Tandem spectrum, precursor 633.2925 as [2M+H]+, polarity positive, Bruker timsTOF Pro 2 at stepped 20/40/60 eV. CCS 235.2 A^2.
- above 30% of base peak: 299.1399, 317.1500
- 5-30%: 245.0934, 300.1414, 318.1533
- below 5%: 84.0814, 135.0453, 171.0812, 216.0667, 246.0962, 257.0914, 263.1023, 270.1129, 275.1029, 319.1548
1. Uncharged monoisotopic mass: 316.1423
2. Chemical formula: C17H20N2O4
3. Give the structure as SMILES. O=C(O)c1cccc(CNC(=O)C2CC(=O)N(CC3CC3)C2)c1
4. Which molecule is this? 3-({[1-(cyclopropylmethyl)-5-oxopyrrolidin-3-yl]formamido}methyl)benzoic acid
